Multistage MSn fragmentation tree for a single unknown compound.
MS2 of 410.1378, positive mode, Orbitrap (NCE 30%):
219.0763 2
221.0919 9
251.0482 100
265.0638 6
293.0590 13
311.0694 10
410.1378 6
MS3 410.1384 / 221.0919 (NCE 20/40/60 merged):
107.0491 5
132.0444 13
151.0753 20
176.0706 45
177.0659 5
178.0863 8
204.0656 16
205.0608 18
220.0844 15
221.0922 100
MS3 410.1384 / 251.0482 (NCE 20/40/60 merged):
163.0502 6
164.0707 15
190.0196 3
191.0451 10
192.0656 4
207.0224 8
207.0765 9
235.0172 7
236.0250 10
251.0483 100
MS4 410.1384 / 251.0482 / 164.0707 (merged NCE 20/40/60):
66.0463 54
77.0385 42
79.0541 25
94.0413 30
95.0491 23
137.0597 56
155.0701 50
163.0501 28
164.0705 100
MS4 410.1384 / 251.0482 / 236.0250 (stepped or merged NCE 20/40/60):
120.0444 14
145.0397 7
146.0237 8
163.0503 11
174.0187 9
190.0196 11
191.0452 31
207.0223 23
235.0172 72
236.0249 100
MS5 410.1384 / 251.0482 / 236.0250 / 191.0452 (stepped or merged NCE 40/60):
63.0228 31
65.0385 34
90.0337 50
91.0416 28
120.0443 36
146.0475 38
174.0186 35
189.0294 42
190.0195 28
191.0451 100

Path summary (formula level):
C18H24N3O6S+, minus C7H11NO3S gives C11H13N2O3+
C18H24N3O6S+, minus C7H13NO3 gives C11H11N2O3S+, minus CH3 gives C10H8N2O3S+, minus CHS gives C9H7N2O3+
{"adduct": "[M+H]+", "formula": "C18H23N3O6S", "smiles": "C(=O)(CSCc1nc(=O)c2cc(OC)c(OC)cc2[nH]1)NC(C(=O)O)C(C)C"}
